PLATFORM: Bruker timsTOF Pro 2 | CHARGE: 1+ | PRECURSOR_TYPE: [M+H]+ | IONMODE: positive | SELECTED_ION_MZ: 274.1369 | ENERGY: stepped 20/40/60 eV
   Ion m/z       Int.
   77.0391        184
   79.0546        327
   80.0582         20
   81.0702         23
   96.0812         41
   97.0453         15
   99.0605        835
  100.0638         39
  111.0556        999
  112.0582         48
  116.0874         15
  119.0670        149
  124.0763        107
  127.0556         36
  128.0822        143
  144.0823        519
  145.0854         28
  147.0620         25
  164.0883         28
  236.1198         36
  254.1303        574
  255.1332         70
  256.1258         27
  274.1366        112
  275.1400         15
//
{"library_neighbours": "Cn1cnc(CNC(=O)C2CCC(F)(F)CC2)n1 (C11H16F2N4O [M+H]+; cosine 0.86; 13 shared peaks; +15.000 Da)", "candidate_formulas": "C14H21ClFNO (+0.2 ppm), C9H18F3N3O3 (-1.5 ppm), C12H17F2N3O2 (+2.7 ppm), C12H20FN3OS (-5.4 ppm); 14 CHNOPSFCl formulas within 10 ppm", "formula": "C12H17F2N3O2", "smiles": "Cc1noc(CCNC(=O)C2CCC(F)(F)CC2)n1"}
